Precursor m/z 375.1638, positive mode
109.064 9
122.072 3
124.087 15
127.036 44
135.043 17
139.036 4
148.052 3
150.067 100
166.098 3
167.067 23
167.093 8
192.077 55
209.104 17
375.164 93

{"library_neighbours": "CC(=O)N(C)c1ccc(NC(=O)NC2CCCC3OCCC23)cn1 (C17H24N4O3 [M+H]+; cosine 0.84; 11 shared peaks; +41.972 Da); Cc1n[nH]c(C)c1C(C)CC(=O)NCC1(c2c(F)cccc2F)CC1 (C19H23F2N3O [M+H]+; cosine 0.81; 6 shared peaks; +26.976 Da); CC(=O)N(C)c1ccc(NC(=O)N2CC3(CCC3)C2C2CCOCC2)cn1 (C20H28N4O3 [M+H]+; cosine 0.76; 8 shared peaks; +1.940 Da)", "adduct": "[M+H]+", "formula": "C19H20F2N4O2", "rdbe": "11", "smiles": "CC(=O)N(C)c1ccc(NC(=O)NC2(c3c(F)cccc3F)CCC2)cn1", "instrument": "Bruker timsTOF Pro 2", "collision_energy": "20/40/60 eV combined", "ccs": "188.9"}
